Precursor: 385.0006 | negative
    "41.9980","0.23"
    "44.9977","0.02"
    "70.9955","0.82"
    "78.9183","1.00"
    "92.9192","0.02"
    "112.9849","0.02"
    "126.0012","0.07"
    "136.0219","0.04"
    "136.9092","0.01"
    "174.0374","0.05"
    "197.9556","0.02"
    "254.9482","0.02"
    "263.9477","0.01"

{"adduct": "[M-H]-", "formula": "C18H15BrN2OS", "smiles": "c1ccc(Br)cc1C(=O)NCc1sc(-c2ccccc2)nc1C", "instrument": "Orbitrap ID-X", "collision_energy": "60% (normalized)"}
